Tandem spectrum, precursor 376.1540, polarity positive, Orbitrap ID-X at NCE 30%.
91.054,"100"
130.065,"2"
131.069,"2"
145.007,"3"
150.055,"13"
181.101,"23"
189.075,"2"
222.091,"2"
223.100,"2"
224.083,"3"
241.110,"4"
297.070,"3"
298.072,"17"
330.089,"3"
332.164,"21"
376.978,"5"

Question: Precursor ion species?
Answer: [M+H-H2O]+
Question: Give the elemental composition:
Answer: C23H23NO5
Question: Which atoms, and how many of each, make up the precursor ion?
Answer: C23H22NO4+
Question: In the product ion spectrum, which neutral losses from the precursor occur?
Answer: CO2 (carbon dioxide) to 332.164
Question: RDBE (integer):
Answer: 13
Question: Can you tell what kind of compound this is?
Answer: Amino acids, peptides, and analogues
Question: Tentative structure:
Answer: O(Cc1ccccc1)c1ccc(C(O)C(N)C(=O)O)cc1OCc1ccccc1
Question: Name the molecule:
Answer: 2-amino-3-[3,4-bis(phenylmethoxy)phenyl]-3-hydroxypropanoic acid
